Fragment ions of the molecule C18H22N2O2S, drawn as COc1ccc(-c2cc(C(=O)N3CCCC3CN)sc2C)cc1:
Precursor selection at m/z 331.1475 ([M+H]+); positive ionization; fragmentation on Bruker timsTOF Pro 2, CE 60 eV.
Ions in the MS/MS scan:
- TALL: 159.081, 146.073, 188.030 [C11H8OS+], 231.048 [C13H11O2S+]
- MEDIUM: 131.050, 160.035 [C10H8S+], 144.058, 171.027 [C11H7S+], 103.055, 216.024 [C12H8O2S+], 187.022 [C11H7OS+], 203.053 [C12H11OS+], 172.035 [C11H8S+], 116.063, 159.027 [C10H7S+], 115.055
CCS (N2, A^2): 187.6
